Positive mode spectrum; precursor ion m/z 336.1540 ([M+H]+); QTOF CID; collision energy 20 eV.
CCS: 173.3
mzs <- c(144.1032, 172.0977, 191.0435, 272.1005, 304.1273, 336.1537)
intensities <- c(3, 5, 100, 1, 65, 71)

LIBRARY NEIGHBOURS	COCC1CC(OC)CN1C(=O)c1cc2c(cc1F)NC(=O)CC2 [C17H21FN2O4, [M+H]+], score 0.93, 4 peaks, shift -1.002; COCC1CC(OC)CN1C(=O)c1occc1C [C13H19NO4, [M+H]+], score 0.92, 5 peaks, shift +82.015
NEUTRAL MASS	335.1457
CANDIDATE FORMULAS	C17H22FN3OS (-0.1 ppm), C15H24F2NO3P (+1.6 ppm), C14H20F3N3O3 (+3.1 ppm), C19H23ClFNO (+4.5 ppm), C17H19F2N3O2 (+6.5 ppm); 45 CHNOPSFCl formulas within 10 ppm
FORMULA	C14H20F3N3O3
PRECURSOR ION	C14H21F3N3O3+
FRAGMENTS	304.1273 C13H17F3N3O2+; 191.0435 C7H6F3N2O+; 172.0977 C8H14NO3+; 144.1032 C7H14NO2+
NEUTRAL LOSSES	CH4O (methanol) to 304.1273
SMILES	COCC1CC(OC)CN1C(=O)c1cn(CC(F)(F)F)nc1C
